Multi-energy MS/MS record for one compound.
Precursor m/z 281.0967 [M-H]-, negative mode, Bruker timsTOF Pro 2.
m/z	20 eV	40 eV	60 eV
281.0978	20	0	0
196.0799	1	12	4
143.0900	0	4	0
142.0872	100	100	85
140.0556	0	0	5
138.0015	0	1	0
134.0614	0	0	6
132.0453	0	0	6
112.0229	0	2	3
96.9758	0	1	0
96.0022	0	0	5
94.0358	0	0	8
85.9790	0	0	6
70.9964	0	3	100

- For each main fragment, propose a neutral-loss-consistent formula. 196.0799 C10H14NOS-; 142.0872 C7H12NO2-
- Molecular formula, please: C13H18N2O3S
- Proposed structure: O=C(O)C1CCN(C(=O)Cc2csc(C)n2)C(C)C1
